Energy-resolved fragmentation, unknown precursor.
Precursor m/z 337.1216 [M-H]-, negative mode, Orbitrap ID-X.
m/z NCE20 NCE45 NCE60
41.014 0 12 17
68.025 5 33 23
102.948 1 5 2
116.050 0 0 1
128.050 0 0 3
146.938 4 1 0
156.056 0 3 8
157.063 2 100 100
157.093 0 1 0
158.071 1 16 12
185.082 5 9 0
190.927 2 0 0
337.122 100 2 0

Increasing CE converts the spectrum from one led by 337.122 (C19H18ClN4-) to one led by 157.063 (C9H7N3-).
Main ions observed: 158.071 C9H8N3-; 157.063 C9H7N3-; 68.025 C2H2N3-
Composition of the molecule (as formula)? C19H19ClN4
Structure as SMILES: Clc1cccc(C2(CNC(c3ccccc3)c3ncn[nH]3)CC2)c1
